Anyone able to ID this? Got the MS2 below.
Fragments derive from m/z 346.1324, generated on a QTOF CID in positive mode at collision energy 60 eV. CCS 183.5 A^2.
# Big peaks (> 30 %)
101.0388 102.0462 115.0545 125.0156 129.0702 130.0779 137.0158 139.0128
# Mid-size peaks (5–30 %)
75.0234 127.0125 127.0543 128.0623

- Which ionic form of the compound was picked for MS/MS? [M+H]+
- Which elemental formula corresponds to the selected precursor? C18H21ClN3O2+
- m/z 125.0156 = C7H6Cl+
- For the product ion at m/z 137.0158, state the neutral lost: C10H15N3O2
- Are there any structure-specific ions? 125.0156 = chlorobenzyl
- What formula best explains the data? C18H20ClN3O2
- What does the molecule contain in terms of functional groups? amide; benzene ring; aryl chloride
- Structure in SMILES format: O=C(CCc1nc(C2CC2)no1)NC1(c2ccc(Cl)cc2)CCC1
